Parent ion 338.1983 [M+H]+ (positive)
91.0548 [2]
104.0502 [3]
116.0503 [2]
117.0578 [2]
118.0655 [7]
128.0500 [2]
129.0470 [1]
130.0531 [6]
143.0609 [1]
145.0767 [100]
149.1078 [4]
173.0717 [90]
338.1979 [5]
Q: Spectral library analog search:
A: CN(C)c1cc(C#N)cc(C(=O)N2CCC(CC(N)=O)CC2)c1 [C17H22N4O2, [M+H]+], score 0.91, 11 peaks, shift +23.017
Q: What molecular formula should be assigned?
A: C19H23N5O
Q: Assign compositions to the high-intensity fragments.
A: 173.0717 C10H9N2O+; 149.1078 C9H13N2+; 145.0767 C9H9N2+; 130.0531 C8H6N2+; 118.0655 C8H8N+; 104.0502 C7H6N+
Q: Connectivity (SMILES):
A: CN(C)c1cc(C#N)cc(C(=O)N2CCC(Cc3ncc[nH]3)CC2)c1
Q: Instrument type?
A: Bruker timsTOF Pro 2
Q: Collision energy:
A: 40 eV
Q: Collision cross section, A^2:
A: 188.3
